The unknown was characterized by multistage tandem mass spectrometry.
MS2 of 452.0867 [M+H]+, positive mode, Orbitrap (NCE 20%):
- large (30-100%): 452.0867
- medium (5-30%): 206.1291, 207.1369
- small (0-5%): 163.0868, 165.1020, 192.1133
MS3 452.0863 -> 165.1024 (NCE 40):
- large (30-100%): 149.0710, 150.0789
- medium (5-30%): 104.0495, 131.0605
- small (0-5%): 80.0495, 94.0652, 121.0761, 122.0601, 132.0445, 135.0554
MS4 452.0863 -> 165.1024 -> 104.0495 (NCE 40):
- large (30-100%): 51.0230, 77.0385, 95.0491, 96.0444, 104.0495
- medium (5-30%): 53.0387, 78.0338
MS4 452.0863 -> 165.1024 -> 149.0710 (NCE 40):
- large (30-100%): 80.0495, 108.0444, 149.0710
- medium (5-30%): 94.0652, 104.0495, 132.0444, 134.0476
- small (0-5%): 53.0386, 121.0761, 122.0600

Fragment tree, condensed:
C20H23ClN3O3S2+ -(C11H10ClNO2S2)-> C9H13N2O+ -(C2H7NO)-> C7H6N+
C20H23ClN3O3S2+ -(C11H10ClNO2S2)-> C9H13N2O+ -(CH4)-> C8H9N2O+
- What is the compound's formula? C20H22ClN3O3S2
- Which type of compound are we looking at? Piperazines
- Annotated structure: COc1ccc(NS(=O)(=O)c2sc3ccc(Cl)cc3c2C)cc1N1CCNCC1
